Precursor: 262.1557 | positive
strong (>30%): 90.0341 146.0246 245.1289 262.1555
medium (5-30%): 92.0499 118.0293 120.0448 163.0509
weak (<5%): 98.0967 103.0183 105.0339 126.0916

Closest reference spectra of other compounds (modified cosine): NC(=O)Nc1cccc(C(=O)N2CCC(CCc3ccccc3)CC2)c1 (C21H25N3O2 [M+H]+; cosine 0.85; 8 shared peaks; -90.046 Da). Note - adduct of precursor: [M+H]+. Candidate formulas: C14H19N3O2 (+2.7 ppm), C12H24NO3P (-3.7 ppm), C9H20ClN7 (+5.9 ppm), C9H19F4N3O (+7.7 ppm), C7H16FN9O (+8.6 ppm); 8 CHNOPSFCl formulas within 10 ppm. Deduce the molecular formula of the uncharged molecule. C14H19N3O2. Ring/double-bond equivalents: 7. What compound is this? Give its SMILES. CC1CCCN(C(=O)c2cccc(NC(N)=O)c2)C1. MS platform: Bruker timsTOF Pro 2. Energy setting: 20/40/60 eV combined. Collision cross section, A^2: 160.7.
